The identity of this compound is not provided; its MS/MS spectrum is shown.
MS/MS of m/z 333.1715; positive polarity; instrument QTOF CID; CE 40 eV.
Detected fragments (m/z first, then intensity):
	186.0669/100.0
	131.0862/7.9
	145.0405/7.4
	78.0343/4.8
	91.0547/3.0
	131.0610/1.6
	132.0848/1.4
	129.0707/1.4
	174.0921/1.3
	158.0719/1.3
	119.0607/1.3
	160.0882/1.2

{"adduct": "[M+H]+", "formula": "C20H20N4O", "smiles": "Cc1c(C(=O)N2CCc3ccccc3C2C)cnn1-c1ccccn1", "name": "1-methyl-2-[5-methyl-1-(pyridin-2-yl)-1H-pyrazole-4-carbonyl]-1,2,3,4-tetrahydroisoquinoline"}
